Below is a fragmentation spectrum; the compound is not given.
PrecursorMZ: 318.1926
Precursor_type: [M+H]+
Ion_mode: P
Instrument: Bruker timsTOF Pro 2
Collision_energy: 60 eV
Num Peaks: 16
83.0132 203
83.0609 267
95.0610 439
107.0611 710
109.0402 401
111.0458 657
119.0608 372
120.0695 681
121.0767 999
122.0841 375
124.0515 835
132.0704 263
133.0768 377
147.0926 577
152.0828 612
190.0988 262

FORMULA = C16H23N5O2
SMILES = CCc1cc(NC(=O)C2CCCOC2c2nccn2C)n(C)n1
